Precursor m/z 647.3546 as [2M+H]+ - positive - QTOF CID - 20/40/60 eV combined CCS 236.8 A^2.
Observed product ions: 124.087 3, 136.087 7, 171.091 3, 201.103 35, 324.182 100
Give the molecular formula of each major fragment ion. 324.182 C18H22N5O+, 201.103 C12H13N2O+, 136.087 C7H10N3+, 124.087 C6H10N3+. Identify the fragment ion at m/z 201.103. C12H13N2O+. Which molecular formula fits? C18H21N5O. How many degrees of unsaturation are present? 11. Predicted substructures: tertiary amine, nitrile, benzene ring, morpholine. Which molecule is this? 3-{4-[(5-cyclopropyl-4-methyl-4H-1,2,4-triazol-3-yl)methyl]morpholin-2-yl}benzonitrile. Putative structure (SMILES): C1CN(Cc2nnc(C3CC3)n2C)CC(c2cccc(C#N)c2)O1.
